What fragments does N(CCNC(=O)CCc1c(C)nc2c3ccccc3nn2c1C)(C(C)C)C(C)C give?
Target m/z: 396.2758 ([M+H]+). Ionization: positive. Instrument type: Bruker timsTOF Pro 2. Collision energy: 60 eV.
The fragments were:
strong (>30%): 210.103 [C13H12N3+]
medium (5-30%): 167.074 252.114 [C15H14N3O+]
weak (<5%): 115.055 119.061 141.070 158.072 169.077 181.088 195.079 224.119 [C14H14N3+] 295.155 [C17H19N4O+]
Ion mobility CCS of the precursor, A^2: 190.7
